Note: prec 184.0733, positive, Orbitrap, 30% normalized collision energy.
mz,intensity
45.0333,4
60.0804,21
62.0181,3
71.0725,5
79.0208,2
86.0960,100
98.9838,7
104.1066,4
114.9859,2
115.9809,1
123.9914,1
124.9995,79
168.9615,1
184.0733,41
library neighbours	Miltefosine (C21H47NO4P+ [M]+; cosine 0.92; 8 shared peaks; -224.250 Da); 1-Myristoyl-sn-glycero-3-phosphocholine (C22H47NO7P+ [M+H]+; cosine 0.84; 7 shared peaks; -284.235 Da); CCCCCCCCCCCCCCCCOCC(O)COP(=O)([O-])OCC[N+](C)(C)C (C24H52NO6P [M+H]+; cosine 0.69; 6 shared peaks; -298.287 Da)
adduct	[M]+
formula	C5H15NO4P+
neutral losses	C3H9N (trimethylamine) to 124.9995; HO3P (metaphosphoric acid) to 104.1066; H3O4P (phosphoric acid) to 86.0960
diagnostic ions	104.1066 = choline; 60.0804 = protonated trimethylamine
class	Organonitrogen compounds
name	phosphocholine
smiles	C[N+](C)(C)CCOP(=O)(O)O
